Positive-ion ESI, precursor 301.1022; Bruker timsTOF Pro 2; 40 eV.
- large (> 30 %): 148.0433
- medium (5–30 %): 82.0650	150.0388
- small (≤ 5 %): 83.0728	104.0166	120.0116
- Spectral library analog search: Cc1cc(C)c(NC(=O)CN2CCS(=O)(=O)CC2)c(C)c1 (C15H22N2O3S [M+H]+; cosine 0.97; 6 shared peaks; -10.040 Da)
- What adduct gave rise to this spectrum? [M+H]+
- Which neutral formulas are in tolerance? C14H21O3PS (+0.1 ppm), C13H17FN2O3S (+1.8 ppm), C18H14F2O2 (-4.2 ppm), C13H20N2O2S2 (-5.7 ppm), C12H20Cl2F2N2 (-7.5 ppm); 48 CHNOPSFCl formulas within 10 ppm
- Suggest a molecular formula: C13H17FN2O3S
- 2D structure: Cc1ccc(NC(=O)CN2CCS(=O)(=O)CC2)cc1F
